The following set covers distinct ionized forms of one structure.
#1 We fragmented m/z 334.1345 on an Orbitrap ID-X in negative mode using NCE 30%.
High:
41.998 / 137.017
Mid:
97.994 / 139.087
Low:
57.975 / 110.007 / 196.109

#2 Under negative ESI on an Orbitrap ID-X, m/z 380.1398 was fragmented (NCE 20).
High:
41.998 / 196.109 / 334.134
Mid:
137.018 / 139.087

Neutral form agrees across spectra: 335.1418 from 334.1345 as [M-H]-, 335.1416 from 380.1398 as [M+HCOO]-.
FORMULA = C15H21N5O2S
FRAGMENTS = from the [M-H]- precursor, 196.109 C9H14N3O2-; 139.087 C7H11N2O-; 137.017 C6H5N2S-; 41.998 CNO-
SMILES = CNC(=O)CN1CCC(NC(=O)c2sc3nccn3c2C)CC1
